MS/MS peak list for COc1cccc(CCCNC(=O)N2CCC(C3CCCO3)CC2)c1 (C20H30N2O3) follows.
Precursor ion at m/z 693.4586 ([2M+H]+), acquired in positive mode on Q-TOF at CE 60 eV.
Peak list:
s above 30% of base peak: 138.1281,156.1393,182.1184 | m 5-30%: 347.2324 | w below 5%: 114.0921
